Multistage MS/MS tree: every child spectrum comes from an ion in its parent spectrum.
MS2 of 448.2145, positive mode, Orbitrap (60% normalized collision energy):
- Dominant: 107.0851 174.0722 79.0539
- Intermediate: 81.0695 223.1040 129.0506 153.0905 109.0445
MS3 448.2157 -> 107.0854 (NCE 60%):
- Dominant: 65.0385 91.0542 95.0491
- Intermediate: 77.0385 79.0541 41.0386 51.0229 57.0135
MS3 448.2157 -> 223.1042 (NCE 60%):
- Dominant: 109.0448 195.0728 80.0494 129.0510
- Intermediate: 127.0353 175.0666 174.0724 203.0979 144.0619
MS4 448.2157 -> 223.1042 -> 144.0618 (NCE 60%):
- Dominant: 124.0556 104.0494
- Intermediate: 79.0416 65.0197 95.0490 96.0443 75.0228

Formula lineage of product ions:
C22H28F2N5O3+ -(C14H17F2N5O3)-> C8H11+
Adduct: [M+H]+
Formula: C22H27F2N5O3
Smiles: CC(F)(F)c1ccc(Cn2cc(CCNC(=O)C34CCC(C(=O)O)(CC3)CC4)nn2)nc1
